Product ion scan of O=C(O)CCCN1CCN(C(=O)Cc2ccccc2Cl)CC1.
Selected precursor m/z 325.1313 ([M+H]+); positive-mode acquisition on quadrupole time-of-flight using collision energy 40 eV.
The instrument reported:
high, 30-100% | 112.076 [C6H10NO+] 125.016 [C7H6Cl+] 173.129 [C8H17N2O2+]
mid, 5-30% | 84.068 [C4H8N2+] 87.044 [C4H7O2+] 87.092 [C4H11N2+] 130.087 [C6H12NO2+] 155.119 [C8H15N2O+] 196.052 [C10H11ClNO+] 222.068 [C12H13ClNO+]
CCS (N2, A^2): 174.6
